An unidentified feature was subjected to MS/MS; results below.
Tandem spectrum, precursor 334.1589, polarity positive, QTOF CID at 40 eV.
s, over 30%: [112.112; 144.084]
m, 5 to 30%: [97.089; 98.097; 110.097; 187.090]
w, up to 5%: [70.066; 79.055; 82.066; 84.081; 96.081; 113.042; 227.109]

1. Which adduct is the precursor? [M+H]+
2. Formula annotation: C17H23N3O2S
3. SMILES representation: Cc1ccc(OCc2nnc(SCC3CCCN(C)C3)o2)cc1
